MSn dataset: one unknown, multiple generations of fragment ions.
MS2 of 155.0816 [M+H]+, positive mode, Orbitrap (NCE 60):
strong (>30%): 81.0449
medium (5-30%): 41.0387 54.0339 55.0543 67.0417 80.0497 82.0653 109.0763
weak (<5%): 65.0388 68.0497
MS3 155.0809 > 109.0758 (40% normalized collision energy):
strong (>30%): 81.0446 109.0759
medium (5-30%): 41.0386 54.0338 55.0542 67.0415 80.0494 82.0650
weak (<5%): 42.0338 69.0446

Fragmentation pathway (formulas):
C7H11N2O2+ -(CH2O2)-> C6H9N2+
1. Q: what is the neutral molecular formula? C7H10N2O2
2. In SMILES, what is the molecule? CC(Cc1cnc[nH]1)C(=O)O
